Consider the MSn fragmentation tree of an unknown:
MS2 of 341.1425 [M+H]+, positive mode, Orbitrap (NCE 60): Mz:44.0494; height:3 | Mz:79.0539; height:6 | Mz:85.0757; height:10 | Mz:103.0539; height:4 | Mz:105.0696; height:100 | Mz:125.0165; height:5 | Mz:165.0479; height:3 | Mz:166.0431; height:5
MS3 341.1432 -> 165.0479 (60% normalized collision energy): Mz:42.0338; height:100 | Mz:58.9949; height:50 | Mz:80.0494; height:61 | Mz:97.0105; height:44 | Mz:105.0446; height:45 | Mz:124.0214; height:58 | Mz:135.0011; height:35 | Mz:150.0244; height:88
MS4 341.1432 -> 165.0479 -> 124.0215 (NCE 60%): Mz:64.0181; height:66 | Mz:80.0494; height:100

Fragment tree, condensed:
C18H21N4OS+ -(C10H12N2O)-> C8H9N2S+ -(C2H3N)-> C6H6NS+
formula: C18H20N4OS
smiles: Cc1ccc(CC(=O)N2CCN(c3snc(C)c3C#N)CC2)cc1
